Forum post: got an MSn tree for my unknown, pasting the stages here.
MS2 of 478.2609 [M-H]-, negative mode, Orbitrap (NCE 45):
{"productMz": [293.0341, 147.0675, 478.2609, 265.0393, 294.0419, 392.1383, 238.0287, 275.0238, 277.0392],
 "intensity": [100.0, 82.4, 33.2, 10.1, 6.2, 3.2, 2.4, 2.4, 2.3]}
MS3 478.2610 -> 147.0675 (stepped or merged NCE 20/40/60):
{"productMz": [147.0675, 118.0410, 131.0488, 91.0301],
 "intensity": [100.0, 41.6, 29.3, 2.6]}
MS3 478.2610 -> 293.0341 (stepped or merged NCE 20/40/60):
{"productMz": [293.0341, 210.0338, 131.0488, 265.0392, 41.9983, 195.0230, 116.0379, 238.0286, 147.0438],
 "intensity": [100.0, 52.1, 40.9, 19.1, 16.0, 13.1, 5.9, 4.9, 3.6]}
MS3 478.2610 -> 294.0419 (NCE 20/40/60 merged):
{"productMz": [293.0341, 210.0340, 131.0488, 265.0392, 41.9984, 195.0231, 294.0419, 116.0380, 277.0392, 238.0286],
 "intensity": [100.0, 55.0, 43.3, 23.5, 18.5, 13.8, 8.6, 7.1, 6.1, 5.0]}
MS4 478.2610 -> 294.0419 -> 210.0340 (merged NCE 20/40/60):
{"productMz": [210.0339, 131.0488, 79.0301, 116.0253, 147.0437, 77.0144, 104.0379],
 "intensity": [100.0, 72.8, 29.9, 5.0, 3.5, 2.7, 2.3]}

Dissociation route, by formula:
C27H33FN5O2- -(C20H26FNO2)-> C7H7N4-
- Anyone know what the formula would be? C27H34FN5O2
- Which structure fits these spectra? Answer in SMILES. CN1C(=O)C(F)=CC2(C)C3CCC4(C)C(C(=O)NCc5nc6ncccc6[nH]5)CCC4C3CCC12
